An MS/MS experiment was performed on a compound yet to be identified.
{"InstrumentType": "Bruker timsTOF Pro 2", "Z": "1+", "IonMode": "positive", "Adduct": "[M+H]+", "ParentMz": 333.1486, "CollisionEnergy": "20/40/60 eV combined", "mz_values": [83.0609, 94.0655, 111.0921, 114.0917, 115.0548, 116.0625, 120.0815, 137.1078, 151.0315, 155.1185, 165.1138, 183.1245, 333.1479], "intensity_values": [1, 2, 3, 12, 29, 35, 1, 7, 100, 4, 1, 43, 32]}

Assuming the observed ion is [M+H]+, M is 333.1486 - 1.0073 = 332.1413 Da.
Taking C17H21ClN4O from the 58 candidates at 10 ppm (+2.8 ppm error, RDBE 9).
Subformula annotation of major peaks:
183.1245 C8H15N4O+, loss of C9H7Cl
151.0315 C9H8Cl+, loss of C8H14N4O
116.0625 C9H8+, loss of C8H14ClN4O
115.0548 C9H7+, loss of C8H15ClN4O
114.0917 C6H12NO+, loss of C11H10ClN3
Substructures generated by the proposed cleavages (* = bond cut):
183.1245 *n1cc(CN2CCC(O)CC2)nn1
151.0315 *C1CCc2cc(Cl)ccc21
116.0625 *c1ccc2c(c1)CCC2*
115.0548 *c1ccc2c(c1)CCC2*
The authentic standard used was 1-({1-[(1R)-5-chloro-2,3-dihydro-1H-inden-1-yl]-1H-1,2,3-triazol-4-yl}methyl)piperidin-4-ol, C17H21ClN4O, SMILES OC1CCN(Cc2cn(C3CCc4cc(Cl)ccc43)nn2)CC1.
